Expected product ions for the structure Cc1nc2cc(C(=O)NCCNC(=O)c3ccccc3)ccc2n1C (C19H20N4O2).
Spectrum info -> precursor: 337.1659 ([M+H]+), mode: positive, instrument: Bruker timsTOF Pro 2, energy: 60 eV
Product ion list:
145.077 : 100.0 [C9H9N2+], 104.050 : 29.6 [C7H6N+], 130.053 : 28.0 [C8H6N2+], 173.074 : 23.1, 77.039 : 11.4 [C6H5+], 147.090 : 5.6, 105.034 : 4.7 [C7H5O+], 190.098 : 2.3 [C10H12N3O+], 118.066 : 2.1 [C8H8N+]
CCS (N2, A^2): 189.9
